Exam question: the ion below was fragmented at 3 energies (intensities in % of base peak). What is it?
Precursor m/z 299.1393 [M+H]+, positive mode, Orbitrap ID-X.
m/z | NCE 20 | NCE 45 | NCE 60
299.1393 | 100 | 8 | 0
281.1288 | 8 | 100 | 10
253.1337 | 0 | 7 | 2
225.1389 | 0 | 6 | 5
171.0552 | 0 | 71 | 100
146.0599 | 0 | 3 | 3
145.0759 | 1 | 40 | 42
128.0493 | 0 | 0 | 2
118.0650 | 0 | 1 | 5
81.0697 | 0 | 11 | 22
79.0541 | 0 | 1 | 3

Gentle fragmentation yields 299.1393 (C17H19N2O3+) as the main ion, while stronger fragmentation makes 171.0552 (C10H7N2O+) the main ion.
{"fragments": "281.1288 C17H17N2O2+; 171.0552 C10H7N2O+; 145.0759 C9H9N2+; 81.0697 C6H9+", "formula": "C17H18N2O3", "smiles": "O=C(O)C1CCCCC1C(=O)Nc1cnc2ccccc2c1"}
